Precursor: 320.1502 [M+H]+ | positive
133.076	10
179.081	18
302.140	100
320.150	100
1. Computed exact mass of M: 319.1433
2. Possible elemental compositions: C18H17N5O (-1.2 ppm), C9H23ClFN5O4 (+2.1 ppm), C8H23FN5O5P (+2.6 ppm), C17H21NO5 (+3.0 ppm), C15H23F2NO2S (+3.7 ppm); 17 CHNOPSFCl formulas within 5 ppm
3. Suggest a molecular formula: C18H17N5O
4. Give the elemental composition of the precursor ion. C18H18N5O+
5. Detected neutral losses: H2O (water) to 302.140
6. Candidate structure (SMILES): O=C(Nc1cccc(-c2ccn[nH]2)c1)c1ncnc2c1CCCC2
7. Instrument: Orbitrap ID-X
8. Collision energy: NCE 20
